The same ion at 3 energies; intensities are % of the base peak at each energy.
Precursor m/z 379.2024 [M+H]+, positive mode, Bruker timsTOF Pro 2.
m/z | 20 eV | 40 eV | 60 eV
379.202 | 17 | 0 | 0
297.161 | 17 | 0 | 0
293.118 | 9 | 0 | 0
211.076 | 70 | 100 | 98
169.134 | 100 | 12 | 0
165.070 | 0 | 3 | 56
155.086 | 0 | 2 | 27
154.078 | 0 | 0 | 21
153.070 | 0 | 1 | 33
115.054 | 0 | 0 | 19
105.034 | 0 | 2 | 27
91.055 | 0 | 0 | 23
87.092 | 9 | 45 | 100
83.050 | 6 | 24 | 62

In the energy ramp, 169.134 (C9H17N2O+) starts as the base peak and 87.092 (C4H11N2+) ends as it.
{"fragments": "297.161 C18H21N2O2+, 211.076 C14H11O2+, 169.134 C9H17N2O+, 165.070 C13H9+, 155.086 C12H11+, 154.078 C12H10+, 153.070 C12H9+, 105.034 C7H5O+", "formula": "C23H26N2O3", "smiles": "CC1CC1C(=O)N1CCN(C(=O)c2cc(Cc3ccccc3)ccc2O)CC1"}
